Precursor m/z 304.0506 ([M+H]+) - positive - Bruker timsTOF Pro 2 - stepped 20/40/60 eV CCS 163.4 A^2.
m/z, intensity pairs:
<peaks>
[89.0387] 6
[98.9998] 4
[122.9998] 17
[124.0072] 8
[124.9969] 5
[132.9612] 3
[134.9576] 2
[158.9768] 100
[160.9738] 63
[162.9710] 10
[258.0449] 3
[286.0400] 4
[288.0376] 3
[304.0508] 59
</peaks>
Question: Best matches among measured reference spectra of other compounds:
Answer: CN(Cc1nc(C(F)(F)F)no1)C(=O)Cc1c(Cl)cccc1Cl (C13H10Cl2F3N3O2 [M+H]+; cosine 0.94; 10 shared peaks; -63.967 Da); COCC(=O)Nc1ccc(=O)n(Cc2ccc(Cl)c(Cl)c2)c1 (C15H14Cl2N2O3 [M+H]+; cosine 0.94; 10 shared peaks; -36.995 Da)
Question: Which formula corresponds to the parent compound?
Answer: C13H15Cl2NO3
Question: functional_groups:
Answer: carboxylic acid; alcohol; tertiary amine; benzene ring; piperidine; aryl chloride
Question: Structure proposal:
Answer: O=C(O)C1(O)CCCN(Cc2cc(Cl)ccc2Cl)C1
